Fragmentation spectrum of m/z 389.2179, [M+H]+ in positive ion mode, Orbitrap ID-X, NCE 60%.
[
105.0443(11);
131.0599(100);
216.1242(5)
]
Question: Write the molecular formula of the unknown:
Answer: C21H24N8
Question: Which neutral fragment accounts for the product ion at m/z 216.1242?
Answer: C10H11N3
Question: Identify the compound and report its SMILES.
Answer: Cc1cc(C)n(-c2cc(N3CCN(Cc4cn5ccccc5n4)CC3)ncn2)n1
